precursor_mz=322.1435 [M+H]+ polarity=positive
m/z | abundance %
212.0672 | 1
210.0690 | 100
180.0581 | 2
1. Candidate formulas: C10H17F2N7O3 (+0.4 ppm), C12H23N3O5S (+1.2 ppm), C15H20ClN5O (+1.8 ppm), C13H24NO6P (+6.5 ppm), C16H23N3S2 (+9.0 ppm); 39 CHNOPSFCl formulas within 10 ppm
2. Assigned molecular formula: C15H20ClN5O
3. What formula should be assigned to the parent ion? C15H21ClN5O+
4. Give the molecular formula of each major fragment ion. 210.0690 C11H13ClNO+
5. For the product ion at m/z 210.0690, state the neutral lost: C4H8N4
6. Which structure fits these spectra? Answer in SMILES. CCCn1nnnc1CN1CCOC(c2ccccc2Cl)C1
7. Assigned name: 2-(2-chlorophenyl)-4-[(1-propyl-1H-1,2,3,4-tetrazol-5-yl)methyl]morpholine
8. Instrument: Bruker timsTOF Pro 2
9. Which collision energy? 20 eV
10. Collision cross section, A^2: 177.1
